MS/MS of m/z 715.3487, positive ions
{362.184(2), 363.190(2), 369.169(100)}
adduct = [2M+Na]+
neutral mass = 346.1794
formula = C21H22N4O
fragments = 369.169 C21H22N4NaO+
instrument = Bruker timsTOF Pro 2
collision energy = 60 eV
ccs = 283.4
